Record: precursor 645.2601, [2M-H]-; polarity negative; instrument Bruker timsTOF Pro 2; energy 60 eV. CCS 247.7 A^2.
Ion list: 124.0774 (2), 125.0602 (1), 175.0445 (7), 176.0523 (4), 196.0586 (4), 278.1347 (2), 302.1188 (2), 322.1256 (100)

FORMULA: C17H19F2NO3
SMILES: Fc1cccc(F)c1C1CC1C(=O)NC1CCC(C(=O)O)CC1
NAME: 4-[2-(2,6-difluorophenyl)cyclopropaneamido]cyclohexane-1-carboxylic acid
